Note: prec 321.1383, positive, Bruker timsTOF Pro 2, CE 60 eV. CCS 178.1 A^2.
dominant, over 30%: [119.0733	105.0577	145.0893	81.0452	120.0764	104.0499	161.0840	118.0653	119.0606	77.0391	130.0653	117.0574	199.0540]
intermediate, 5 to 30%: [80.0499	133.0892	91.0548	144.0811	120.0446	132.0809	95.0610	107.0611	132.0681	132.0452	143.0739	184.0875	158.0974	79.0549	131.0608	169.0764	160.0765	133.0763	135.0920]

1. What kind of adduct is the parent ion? [M+H]+
2. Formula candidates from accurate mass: C15H20N4O2S (+1.0 ppm), C14H22ClFN2O3 (+2.3 ppm), C14H25ClN2O2S (-4.7 ppm), C22H21Cl (-6.7 ppm), C12H24N4O2S2 (-9.5 ppm); 48 CHNOPSFCl formulas within 10 ppm
3. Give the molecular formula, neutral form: C15H20N4O2S
4. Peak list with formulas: 145.0893 C10H11N+; 119.0733 C8H9N+; 105.0577 C7H7N+
5. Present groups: aniline nitrogen, sulfonamide, benzene ring, piperidine, pyrazole
6. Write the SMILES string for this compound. CNS(=O)(=O)c1ccc(N2CCCC(c3ccn[nH]3)C2)cc1
